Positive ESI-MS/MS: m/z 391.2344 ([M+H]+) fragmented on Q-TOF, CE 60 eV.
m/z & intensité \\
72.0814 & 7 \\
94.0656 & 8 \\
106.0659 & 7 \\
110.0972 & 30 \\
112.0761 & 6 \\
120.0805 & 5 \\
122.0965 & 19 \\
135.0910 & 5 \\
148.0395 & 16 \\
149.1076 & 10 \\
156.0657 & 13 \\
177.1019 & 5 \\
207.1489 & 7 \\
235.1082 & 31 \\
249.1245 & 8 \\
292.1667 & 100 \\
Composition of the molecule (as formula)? C20H30N4O4. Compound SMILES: N1(C2CCN(C(C)C)C2=O)CCC(c2ncc(C(=O)N3CCOCC3)o2)CC1. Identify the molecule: 3-{4-[5-(morpholine-4-carbonyl)-1,3-oxazol-2-yl]piperidin-1-yl}-1-(propan-2-yl)pyrrolidin-2-one.
